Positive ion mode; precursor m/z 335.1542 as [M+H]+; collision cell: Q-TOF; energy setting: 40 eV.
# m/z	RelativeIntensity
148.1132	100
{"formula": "C16H22N4O2S", "smiles": "Cc1ccc(C)c(N2CCN(S(=O)(=O)c3ccnn3C)CC2)c1", "name": "1-(2,5-dimethylphenyl)-4-[(1-methyl-1H-pyrazol-5-yl)sulfonyl]piperazine"}
